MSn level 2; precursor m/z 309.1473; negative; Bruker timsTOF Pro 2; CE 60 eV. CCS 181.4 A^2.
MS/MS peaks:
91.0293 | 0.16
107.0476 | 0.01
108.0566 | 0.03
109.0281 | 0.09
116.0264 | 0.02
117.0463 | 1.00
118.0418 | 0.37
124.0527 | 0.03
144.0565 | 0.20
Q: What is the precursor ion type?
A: [M-H]-
Q: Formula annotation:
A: C16H18N6O
Q: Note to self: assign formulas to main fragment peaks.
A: 144.0565 C8H6N3-; 118.0418 C6H4N3-; 117.0463 C7H5N2-; 91.0293 C5H3N2-
Q: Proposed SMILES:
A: Cn1ccnc(N2CCC(Nc3ccc(C#N)cn3)CC2)c1=O
